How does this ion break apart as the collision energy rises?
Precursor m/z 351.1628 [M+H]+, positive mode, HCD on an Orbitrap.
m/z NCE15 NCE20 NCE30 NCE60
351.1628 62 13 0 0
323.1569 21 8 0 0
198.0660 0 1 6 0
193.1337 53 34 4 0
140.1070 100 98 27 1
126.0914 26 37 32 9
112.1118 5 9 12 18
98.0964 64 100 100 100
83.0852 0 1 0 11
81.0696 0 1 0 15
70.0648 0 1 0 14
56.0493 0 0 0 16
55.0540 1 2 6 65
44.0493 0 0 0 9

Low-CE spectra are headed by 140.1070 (C8H14NO+); high-CE spectra are headed by 98.0964 (C6H12N+).
Question: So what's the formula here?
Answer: C17H20F2N4O2
Question: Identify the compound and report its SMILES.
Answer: CC1CCCCN1C(=O)Cn1cc(COc2cc(F)cc(F)c2)nn1
